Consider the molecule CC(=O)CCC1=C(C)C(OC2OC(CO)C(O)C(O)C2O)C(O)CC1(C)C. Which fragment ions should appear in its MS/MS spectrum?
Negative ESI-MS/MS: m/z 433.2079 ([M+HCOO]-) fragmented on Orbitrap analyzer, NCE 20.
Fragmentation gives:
44.9980 100 CHO2-
387.2000 96
161.0455 25 C6H9O5-
433.2054 9
101.0244 8 C4H5O3-
71.0138 6 C3H3O2-
113.0245 5 C5H5O3-
159.0297 3 C6H7O5-
